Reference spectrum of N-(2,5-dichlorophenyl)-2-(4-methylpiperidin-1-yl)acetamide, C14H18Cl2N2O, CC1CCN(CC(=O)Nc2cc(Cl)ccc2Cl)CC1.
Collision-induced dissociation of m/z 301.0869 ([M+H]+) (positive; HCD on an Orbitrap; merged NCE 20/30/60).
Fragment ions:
mz,intensity,formula
112.1115,100,C7H14N+
301.0869,56,C14H19Cl2N2O+
70.0647,20,C4H8N+
44.0492,10,C2H6N+
69.0695,7,C5H9+
